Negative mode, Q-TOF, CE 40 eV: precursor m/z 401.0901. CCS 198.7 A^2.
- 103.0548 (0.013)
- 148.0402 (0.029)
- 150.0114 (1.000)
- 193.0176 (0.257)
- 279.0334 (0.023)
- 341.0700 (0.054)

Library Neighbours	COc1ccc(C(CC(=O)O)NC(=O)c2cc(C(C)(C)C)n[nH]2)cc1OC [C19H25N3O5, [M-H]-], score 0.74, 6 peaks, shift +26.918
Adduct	[M-H]-
Candidate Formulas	C14H19F5N4S2 (+0.6 ppm), C20H19ClN2O5 (-2.2 ppm), C17H10F4N8 (+2.3 ppm), C11H20F2N6O4S2 (+4.5 ppm); 215 CHNOPSFCl formulas within 10 ppm
Formula	C20H19ClN2O5
Fragments	341.0700 C18H14ClN2O3-, 193.0176 C9H6ClN2O-, 150.0114 C8H5ClN-
Neutral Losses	C2H4O2 (acetic acid) to 341.0700
Smiles	COc1ccc(C(CC(=O)O)NC(=O)c2[nH]c3ccccc3c2Cl)cc1OC
Name	3-[(3-chloro-1H-indol-2-yl)formamido]-3-(3,4-dimethoxyphenyl)propanoic acid
